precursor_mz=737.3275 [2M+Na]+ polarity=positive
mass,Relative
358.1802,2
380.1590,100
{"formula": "C19H23N3O4", "fragments": "380.1590 C19H23N3NaO4+", "instrument": "Bruker timsTOF Pro 2", "collision_energy": "stepped 20/40/60 eV", "ccs": "260.4"}
